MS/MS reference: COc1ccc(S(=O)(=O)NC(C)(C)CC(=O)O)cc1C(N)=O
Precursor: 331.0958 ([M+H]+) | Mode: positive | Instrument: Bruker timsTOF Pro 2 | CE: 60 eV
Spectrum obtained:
MAJOR (above 30% of base peak) at m/z 75.024 [C6H3+] 95.050 107.037 [C6H5NO+] 134.036 [C8H6O2+] 214.017 [C8H8NO4S+].
MODERATE (5-30%) at m/z 79.042 [C5H5N+] 133.029 [C8H5O2+] 135.034 [C4H9NO2S+].
Ion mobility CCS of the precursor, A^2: 170.5
